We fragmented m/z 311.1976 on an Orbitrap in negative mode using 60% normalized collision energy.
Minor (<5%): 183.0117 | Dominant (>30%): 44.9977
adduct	[M+HCOO]-
formula	C15H26N2O2
groups	urea
smiles	O=C(NC1CCOC1)NC1CCC2CCCCC2C1
